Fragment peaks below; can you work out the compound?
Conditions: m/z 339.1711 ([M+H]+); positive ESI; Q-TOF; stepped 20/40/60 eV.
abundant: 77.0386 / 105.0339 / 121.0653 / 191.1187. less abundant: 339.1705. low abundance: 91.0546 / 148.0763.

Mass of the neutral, [M+H]+ basis: 339.1711 - 1.0073 = 338.1638 Da
Searched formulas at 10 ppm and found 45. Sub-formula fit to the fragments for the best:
C13H22N8OS +0.3 ppm, 100%
C17H23FN2O4 -1.1 ppm, 100%
C20H22N2O3 +2.3 ppm, 100%
Candidate C20H22N2O3 preferred (+2.3 ppm, RDBE 11); candidates such as C13H22N8OS achieve the same coverage only with more heteroatom kinds.
Observed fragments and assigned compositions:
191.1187 C11H15N2O+, loss of C9H8O2
121.0653 C8H9O+, loss of C12H14N2O2; methoxybenzyl
105.0339 C7H5O+, loss of C13H18N2O2; benzoyl
91.0546 C7H7+, loss of C13H16N2O3; benzyl/tropylium
77.0386 C6H5+, loss of C14H18N2O3; phenyl
For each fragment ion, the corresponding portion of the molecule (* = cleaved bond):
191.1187 *N1CCN(C(=O)c2ccccc2)CC1
121.0653 *Cc1ccc(OC)cc1
105.0339 *C(=O)c1ccccc1
91.0546 *Cc1ccc(*)cc1
Formula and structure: C20H22N2O3; COc1ccc(CC(=O)N2CCN(C(=O)c3ccccc3)CC2)cc1
